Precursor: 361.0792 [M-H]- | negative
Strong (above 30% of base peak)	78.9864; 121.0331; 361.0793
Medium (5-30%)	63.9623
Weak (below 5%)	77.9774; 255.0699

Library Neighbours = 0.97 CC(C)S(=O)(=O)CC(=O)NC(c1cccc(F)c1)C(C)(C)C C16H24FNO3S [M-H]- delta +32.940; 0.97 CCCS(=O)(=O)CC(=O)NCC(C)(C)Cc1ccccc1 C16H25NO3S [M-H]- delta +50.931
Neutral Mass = 362.0867
Formula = C15H20ClFN2O3S
Smiles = CC(C)S(=O)(=O)CC(=O)NC1CCN(c2ccc(F)c(Cl)c2)C1
Instrument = Bruker timsTOF Pro 2
Collision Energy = 20/40/60 eV combined
Ccs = 187.0
